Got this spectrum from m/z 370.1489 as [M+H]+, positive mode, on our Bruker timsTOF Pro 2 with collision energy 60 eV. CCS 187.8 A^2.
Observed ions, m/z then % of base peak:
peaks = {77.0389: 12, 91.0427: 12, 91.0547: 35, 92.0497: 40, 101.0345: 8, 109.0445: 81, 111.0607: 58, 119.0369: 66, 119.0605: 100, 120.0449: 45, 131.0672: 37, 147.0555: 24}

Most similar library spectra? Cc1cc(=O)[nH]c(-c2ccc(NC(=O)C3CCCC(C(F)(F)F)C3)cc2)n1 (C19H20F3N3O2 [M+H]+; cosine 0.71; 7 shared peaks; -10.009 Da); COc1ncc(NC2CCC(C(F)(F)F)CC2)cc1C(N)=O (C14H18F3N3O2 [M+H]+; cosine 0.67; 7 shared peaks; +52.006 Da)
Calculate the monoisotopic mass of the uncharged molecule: 369.1413
Possible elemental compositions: C16H18F3N5O2 (+1.0 ppm), C13H27N3O5S2 (+6.5 ppm), C11H25ClN7O3P (-7.8 ppm); 76 CHNOPSFCl formulas within 10 ppm
Which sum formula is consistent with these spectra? C16H18F3N5O2
Structure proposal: O=C(Cn1nnn(-c2ccccc2)c1=O)NC1CCC(C(F)(F)F)CC1
